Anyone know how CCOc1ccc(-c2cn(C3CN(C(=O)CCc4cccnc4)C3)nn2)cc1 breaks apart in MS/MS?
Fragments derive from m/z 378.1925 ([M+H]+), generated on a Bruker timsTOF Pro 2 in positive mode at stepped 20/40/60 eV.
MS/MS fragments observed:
106.066:708[C7H8N+] 107.061:270 134.061:756[C8H8NO+] 150.092:111 160.076:153[C10H10NO+] 162.093:110[C10H12NO+] 163.086:365[C9H11N2O+] 172.077:362[C11H10NO+] 188.107:323 189.104:275[C11H13N2O+] 200.108:999 215.119:120[C13H15N2O+] 217.135:706 350.187:638 378.194:292[C21H24N5O2+]
